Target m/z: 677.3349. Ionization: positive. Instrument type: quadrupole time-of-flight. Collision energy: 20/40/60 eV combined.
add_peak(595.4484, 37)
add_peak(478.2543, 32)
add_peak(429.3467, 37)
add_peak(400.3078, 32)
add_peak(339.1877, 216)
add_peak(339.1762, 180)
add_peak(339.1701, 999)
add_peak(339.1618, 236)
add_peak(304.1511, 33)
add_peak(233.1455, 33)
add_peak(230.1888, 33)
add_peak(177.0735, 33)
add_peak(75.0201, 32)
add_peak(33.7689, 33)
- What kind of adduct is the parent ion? [2M+H]+
- Formula: C20H22N2O3
- Which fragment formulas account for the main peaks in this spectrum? 339.1701 C20H23N2O3+
- Predicted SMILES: CC(=O)Nc1cccc(C(=O)N2CCC(c3ccc(O)cc3)CC2)c1
- State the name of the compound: N-{3-[4-(4-hydroxyphenyl)piperidine-1-carbonyl]phenyl}acetamide
